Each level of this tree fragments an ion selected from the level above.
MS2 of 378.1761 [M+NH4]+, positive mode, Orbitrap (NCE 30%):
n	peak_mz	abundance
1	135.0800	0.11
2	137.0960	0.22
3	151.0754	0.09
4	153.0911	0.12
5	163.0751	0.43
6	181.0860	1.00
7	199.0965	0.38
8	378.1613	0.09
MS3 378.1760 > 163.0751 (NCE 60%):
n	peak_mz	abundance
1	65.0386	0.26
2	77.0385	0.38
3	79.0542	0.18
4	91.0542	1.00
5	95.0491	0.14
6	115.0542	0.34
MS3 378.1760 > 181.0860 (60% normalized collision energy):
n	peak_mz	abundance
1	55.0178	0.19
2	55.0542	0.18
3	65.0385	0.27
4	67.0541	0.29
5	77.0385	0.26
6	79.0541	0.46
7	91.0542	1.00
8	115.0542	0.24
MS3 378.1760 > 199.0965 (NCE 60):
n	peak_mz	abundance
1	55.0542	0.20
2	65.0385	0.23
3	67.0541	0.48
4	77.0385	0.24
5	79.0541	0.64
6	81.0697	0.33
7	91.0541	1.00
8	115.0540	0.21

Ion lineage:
C16H28NO9+ -(C6H17NO7)-> C10H11O2+
C16H28NO9+ -(C6H15NO6)-> C10H13O3+
C16H28NO9+ -(C6H13NO5)-> C10H15O4+
Best-fit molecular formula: C16H24O9
What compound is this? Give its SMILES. CC1CCC2C(C(=O)O)=COC(OC3OC(CO)C(O)C(O)C3O)C12
